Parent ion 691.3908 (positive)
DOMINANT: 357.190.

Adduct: [2M+Na]+
Formula: C17H26N4O3
Precursor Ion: C34H52N8NaO6+
Fragments: 357.190 C17H26N4NaO3+
Instrument: Bruker timsTOF Pro 2
Collision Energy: 20 eV
Ccs: 251.2
